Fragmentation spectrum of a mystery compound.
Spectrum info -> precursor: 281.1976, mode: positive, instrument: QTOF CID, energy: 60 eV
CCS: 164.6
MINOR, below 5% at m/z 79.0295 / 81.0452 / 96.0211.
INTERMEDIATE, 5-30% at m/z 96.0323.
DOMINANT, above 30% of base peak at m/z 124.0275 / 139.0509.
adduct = [M+H]+
formula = C14H24N4O2
smiles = c1c(C(=O)N2CCCC(N(C)C)CC2)nn(C)c1OC
name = 1-(5-methoxy-1-methyl-1H-pyrazole-3-carbonyl)-N,N-dimethylazepan-4-amine
